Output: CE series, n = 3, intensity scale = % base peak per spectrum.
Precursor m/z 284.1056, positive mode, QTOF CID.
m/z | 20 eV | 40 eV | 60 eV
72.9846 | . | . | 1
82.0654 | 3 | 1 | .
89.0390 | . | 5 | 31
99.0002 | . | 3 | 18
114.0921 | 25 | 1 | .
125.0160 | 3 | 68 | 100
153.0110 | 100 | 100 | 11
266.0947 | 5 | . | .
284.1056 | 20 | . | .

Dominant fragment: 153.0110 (C8H6ClO+) at low energy, 125.0160 (C7H6Cl+) at high energy.
Question: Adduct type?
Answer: [M+H]+
Question: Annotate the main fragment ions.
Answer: 153.0110 C8H6ClO+, 125.0160 C7H6Cl+, 114.0921 C6H12NO+, 89.0390 C7H5+
Question: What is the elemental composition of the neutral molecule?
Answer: C14H18ClNO3
Question: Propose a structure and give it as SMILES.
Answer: COC1CC(CO)N(C(=O)c2ccc(Cl)cc2C)C1
